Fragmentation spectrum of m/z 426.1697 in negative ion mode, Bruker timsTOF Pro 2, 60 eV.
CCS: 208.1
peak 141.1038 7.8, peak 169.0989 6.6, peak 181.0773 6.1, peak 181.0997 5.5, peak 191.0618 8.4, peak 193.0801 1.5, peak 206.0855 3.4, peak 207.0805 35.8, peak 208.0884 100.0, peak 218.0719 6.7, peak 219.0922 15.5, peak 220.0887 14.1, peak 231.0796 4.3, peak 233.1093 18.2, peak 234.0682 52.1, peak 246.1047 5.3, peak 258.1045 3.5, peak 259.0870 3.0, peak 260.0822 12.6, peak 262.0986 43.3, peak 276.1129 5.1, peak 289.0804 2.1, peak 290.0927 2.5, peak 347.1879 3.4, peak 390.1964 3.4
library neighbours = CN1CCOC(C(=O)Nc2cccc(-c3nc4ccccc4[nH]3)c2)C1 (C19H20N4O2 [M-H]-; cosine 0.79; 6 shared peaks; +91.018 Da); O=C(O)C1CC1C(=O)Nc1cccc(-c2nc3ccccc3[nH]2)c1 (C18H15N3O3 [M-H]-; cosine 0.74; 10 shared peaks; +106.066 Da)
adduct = [M+Cl]-
neutral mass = 391.2008
candidate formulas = C22H25N5O2 (-1.3 ppm), C12H31FN5O6P (+1.8 ppm), C16H30ClF4N3O (-2.7 ppm), C20H24F3N5 (+4.9 ppm), C16H33ClF3N3S (-8.4 ppm); 62 CHNOPSFCl formulas within 10 ppm
formula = C22H25N5O2
fragments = 262.0986 C16H12N3O-; 260.0822 C16H10N3O-; 220.0887 C14H10N3-; 218.0719 C14H8N3-; 208.0884 C13H10N3-; 191.0618 C13H7N2-; 169.0989 C8H13N2O2-; 141.1038 C7H13N2O-
smiles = CN(C)CCN1CC(C(=O)Nc2cccc(-c3nc4ccccc4[nH]3)c2)CC1=O
name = N-[3-(1H-1,3-benzodiazol-2-yl)phenyl]-1-[2-(dimethylamino)ethyl]-5-oxopyrrolidine-3-carboxamide
